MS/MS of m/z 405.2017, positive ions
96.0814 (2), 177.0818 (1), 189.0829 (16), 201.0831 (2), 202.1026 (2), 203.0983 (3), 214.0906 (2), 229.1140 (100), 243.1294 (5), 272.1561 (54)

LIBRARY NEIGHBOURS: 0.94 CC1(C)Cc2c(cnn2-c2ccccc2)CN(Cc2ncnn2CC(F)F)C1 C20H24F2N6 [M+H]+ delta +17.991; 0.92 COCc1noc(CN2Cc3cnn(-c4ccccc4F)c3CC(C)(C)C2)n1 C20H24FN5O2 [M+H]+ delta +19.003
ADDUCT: [M+H]+
CANDIDATE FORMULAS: C24H33ClOS (+0.9 ppm), C20H23F3N6 (+2.0 ppm), C13H26FN10O2P (-4.4 ppm), C26H29O2P (+9.7 ppm); 111 CHNOPSFCl formulas within 10 ppm
FORMULA: C20H23F3N6
FRAGMENTS: 272.1561 C16H19FN3+; 229.1140 C14H14FN2+; 189.0829 C11H10FN2+
SMILES: CC1(C)Cc2c(cnn2-c2ccccc2F)CN(Cc2ncnn2CC(F)F)C1
INSTRUMENT: Bruker timsTOF Pro 2
COLLISION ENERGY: 40 eV
CCS: 193.7
